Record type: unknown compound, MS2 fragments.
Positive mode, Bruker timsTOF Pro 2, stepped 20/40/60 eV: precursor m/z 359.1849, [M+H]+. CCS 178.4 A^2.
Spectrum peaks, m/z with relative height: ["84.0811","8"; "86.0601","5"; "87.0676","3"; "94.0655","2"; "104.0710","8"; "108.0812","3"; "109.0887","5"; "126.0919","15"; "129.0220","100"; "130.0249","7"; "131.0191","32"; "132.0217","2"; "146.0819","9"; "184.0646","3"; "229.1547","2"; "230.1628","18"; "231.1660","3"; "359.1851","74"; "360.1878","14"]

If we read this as [M+H]+, the neutral should be 359.1849 - 1.0073 = 358.1776 Da.
62 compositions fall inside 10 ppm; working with C16H27ClN4O3 (+1.3 ppm; RDBE 5).
Peak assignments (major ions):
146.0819 C6H12NO3+, loss of C10H16ClN3
129.0220 C5H6ClN2+, loss of C11H22N2O3
126.0919 C7H12NO+, loss of C9H16ClN3O2
109.0887 C7H11N+, loss of C9H17ClN3O3
104.0710 C4H10NO2+, loss of C12H18ClN3O
86.0601 C4H8NO+, loss of C12H20ClN3O2
84.0811 C5H10N+, loss of C11H18ClN3O3
Pretty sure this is CN(C)C(=O)COCC1CN(Cc2c(Cl)cnn2C)CC(C)(C)O1 - formula checks out as C16H27ClN4O3.
